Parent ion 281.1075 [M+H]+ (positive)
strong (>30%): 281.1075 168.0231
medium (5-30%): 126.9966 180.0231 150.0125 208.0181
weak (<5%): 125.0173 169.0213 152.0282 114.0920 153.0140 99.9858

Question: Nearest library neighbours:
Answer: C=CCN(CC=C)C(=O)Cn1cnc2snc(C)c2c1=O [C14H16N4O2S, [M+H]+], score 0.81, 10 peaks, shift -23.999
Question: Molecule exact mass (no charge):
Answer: 280.0994
Question: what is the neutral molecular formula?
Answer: C12H16N4O2S
Question: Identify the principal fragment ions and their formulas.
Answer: 208.0181 C8H6N3O2S+; 180.0231 C7H6N3OS+; 168.0231 C6H6N3OS+; 152.0282 C6H6N3S+; 150.0125 C6H4N3S+
Question: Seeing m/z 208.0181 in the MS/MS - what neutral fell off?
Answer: C4H11N
Question: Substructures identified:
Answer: amide, pyrimidine
Question: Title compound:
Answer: N-(butan-2-yl)-2-{3-methyl-4-oxo-4H,5H-[1,2]thiazolo[5,4-d]pyrimidin-5-yl}acetamide
Question: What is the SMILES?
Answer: CCC(C)NC(=O)Cn1cnc2snc(C)c2c1=O
Question: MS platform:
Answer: Bruker timsTOF Pro 2
Question: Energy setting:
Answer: stepped 20/40/60 eV
Question: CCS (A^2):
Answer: 168.9
